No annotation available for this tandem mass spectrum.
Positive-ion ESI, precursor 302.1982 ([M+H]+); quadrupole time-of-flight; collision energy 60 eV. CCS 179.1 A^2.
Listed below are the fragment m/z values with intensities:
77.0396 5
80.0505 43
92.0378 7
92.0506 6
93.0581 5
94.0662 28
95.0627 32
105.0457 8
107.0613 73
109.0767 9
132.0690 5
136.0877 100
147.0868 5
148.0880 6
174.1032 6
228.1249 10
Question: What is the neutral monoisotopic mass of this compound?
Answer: 301.1903
Question: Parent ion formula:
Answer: C16H24N5O+
Question: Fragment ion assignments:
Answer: 136.0877 C7H10N3+, 107.0613 C6H7N2+, 80.0505 C5H6N+
Question: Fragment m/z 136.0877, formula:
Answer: C7H10N3+
Question: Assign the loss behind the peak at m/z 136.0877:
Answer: C9H14N2O
Question: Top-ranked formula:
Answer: C16H23N5O
Question: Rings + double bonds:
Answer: 8
Question: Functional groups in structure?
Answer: methoxy; aniline nitrogen; pyrrolidine; pyrazole; pyrimidine
Question: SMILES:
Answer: COCC1CN(c2ncc(C)c(C)n2)CC1c1cnn(C)c1
